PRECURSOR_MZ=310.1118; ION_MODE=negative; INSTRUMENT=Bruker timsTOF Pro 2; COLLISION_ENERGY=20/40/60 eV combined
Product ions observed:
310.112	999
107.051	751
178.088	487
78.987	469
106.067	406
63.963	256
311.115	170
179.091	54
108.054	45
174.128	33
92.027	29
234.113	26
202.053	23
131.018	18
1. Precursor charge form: [M-H]-
2. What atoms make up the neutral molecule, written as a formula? C15H21NO4S
3. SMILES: Cc1cccc(OC(C)C(=O)NC2(C)CCS(=O)(=O)C2)c1
